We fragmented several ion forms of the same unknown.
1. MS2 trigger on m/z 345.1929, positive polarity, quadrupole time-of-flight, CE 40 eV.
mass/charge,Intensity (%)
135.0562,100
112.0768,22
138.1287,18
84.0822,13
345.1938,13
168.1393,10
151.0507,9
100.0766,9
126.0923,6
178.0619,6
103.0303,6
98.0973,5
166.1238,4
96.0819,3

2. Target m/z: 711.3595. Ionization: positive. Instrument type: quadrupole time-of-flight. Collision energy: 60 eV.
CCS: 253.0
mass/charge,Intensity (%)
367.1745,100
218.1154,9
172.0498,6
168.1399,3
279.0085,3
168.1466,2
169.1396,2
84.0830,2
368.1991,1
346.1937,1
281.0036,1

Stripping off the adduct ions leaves 344.1856 from 345.1929 as [M+H]+; 344.1851 from 711.3595 as [2M+Na]+.
Proposed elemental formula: C18H24N4O3. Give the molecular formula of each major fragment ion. from the [2M+Na]+ precursor, 367.1745 C18H24N4NaO3+; 172.0498 C9H6N3O+; 168.1399 C10H18NO+. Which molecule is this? 1-{1-[3-(2-methoxypyridin-4-yl)-1,2,4-oxadiazol-5-yl]-3-methylbutyl}piperidin-2-one. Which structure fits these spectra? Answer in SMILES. COc1cc(-c2noc(C(CC(C)C)N3CCCCC3=O)n2)ccn1.
